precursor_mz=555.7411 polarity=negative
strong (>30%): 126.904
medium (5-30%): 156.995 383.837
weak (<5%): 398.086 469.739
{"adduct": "[M-H]-", "neutral_mass": "556.7482", "formula": "C9H6I3NO3", "rdbe": "6", "class": "Benzoic acids and derivatives", "groups": "carboxylic acid; amide; benzene ring", "smiles": "CC(=O)Nc1c(I)cc(I)c(C(=O)O)c1I", "name": "Acetrizoic acid", "instrument": "Orbitrap ID-X", "collision_energy": "NCE 15"}
